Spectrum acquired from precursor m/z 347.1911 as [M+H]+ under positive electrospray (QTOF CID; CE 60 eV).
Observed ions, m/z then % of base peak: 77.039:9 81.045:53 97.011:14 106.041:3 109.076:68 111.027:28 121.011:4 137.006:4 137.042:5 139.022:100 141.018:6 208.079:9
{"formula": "C18H26N4OS", "fragments": "139.022 C7H7OS+, 111.027 C6H7S+, 109.076 C6H9N2+, 97.011 C5H5S+, 81.045 C4H5N2+", "rdbe": "8", "smiles": "CCc1ccsc1C(=O)N1CCCN(Cc2nccn2CC)CC1"}
